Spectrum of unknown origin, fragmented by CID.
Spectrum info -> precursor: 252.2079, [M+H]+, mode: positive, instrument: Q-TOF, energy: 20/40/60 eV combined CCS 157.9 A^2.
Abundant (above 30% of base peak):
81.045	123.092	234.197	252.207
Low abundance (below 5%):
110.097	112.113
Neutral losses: H2O (water) to 234.197
Provide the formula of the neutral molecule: C14H25N3O
Which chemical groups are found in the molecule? alcohol, tertiary amine, pyrrolidine, pyrazole
Compound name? 2-(1-{[1-(propan-2-yl)-1H-pyrazol-3-yl]methyl}pyrrolidin-2-yl)propan-2-ol
Compound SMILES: CC(C)n1ccc(CN2CCCC2C(C)(C)O)n1
